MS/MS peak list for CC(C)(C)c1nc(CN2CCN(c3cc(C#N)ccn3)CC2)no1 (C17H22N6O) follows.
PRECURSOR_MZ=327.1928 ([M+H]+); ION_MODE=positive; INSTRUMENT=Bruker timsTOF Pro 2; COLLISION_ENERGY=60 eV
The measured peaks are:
76.018 7 C5H2N+
103.029 100 C6H3N2+
119.061 14 C7H7N2+
120.056 9 C6H6N3+
130.040 9 C7H4N3+
132.057 7 C7H6N3+
144.056 23 C8H6N3+
146.072 44 C8H8N3+
156.056 11 C9H6N3+
157.064 17
170.072 6 C10H8N3+
172.088 67 C10H10N3+
Collision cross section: 190.1
